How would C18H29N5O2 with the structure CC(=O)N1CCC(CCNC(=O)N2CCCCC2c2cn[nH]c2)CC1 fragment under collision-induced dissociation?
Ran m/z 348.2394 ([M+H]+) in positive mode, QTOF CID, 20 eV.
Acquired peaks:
[348.2399,100%]
[171.1501,77%]
[152.1192,71%]
[197.1289,44%]
[178.0983,15%]
[135.0927,14%]
[84.0812,6%]
[155.1195,5%]
[112.1127,5%]
[154.1239,5%]
[280.2028,4%]
[306.2269,3%]
